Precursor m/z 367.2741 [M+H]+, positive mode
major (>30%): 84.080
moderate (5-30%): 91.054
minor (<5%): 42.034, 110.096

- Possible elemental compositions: C24H34N2O (-0.8 ppm), C16H36ClFN6 (-1.6 ppm), C19H34F4N2 (+2.8 ppm), C21H35FN2O2 (-3.9 ppm); 7 CHNOPSFCl formulas within 5 ppm
- Formula: C24H34N2O
- What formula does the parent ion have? C24H35N2O+
- MS2 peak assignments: 110.096 C7H12N+; 91.054 C7H7+; 84.080 C5H10N+
- Name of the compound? bepridil
- What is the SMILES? CC(C)COCC(CN(Cc1ccccc1)c1ccccc1)N1CCCC1
- Instrument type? Orbitrap ID-X
- Which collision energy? NCE 60%
